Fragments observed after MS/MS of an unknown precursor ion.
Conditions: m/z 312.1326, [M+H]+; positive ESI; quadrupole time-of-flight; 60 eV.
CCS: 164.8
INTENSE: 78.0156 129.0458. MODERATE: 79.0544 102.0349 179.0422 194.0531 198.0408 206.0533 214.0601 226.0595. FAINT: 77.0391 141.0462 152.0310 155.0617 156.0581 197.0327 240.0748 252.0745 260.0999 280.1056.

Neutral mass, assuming [M+H]+: 312.1326 - 1.0073 = 311.1253 Da.
For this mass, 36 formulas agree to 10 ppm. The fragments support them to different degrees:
C12H17F4N3O2 -1.2 ppm, 95%
C15H16F3N3O +2.5 ppm, 99%
C13H13N9O +3.3 ppm, 85%
C14H21ClF3NO -3.4 ppm, 95%
C18H15F2N3 +6.2 ppm, 94%
Assigned: C15H16F3N3O; ppm error +2.5; rings + double bonds 8.
Annotated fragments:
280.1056 C14H13F3N3+, loss of CH4O
260.0999 C14H12F2N3+, loss of CH5FO
252.0745 C12H9F3N3+, loss of C3H8O
226.0595 C10H7F3N3+, loss of C5H10O
214.0601 C9H7F3N3+, loss of C6H10O
198.0408 C9H5F3N2+, loss of C6H12NO
197.0327 C9H4F3N2+, loss of C6H13NO
79.0544 C6H7+, loss of C9H10F3N3O
77.0391 C6H5+, loss of C9H12F3N3O; phenyl
Fragment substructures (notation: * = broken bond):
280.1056 *C1CCCN(c2nc(C(F)(F)F)nc3ccccc23)C1
214.0601 *N(*)c1nc(C(F)(F)F)nc2ccccc12
198.0408 *c1nc(C(F)(F)F)nc2ccccc12
197.0327 *c1nc(C(F)(F)F)nc2ccccc12
Candidate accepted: c12ccccc1nc(C(F)(F)F)nc2N1CCCC(CO)C1, C15H16F3N3O.
